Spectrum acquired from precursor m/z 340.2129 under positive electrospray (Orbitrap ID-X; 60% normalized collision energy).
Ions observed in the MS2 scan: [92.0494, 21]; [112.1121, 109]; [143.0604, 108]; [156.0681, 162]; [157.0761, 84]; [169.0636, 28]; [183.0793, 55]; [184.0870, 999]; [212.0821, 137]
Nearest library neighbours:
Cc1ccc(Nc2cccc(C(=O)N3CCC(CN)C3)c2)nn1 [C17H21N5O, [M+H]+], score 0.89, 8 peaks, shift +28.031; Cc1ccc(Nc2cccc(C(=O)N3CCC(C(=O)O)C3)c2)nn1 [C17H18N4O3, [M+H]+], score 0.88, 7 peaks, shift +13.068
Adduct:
[M+H]+
Elemental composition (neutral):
C19H25N5O
Which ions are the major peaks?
212.0821 C12H10N3O+, 184.0870 C11H10N3+, 157.0761 C10H9N2+, 156.0681 C10H8N2+, 112.1121 C7H14N+
What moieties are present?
amide, secondary amine, aniline nitrogen, benzene ring, piperidine
Elucidated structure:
Cc1ccc(Nc2cccc(C(=O)NCC3(C)CCNCC3)c2)nn1
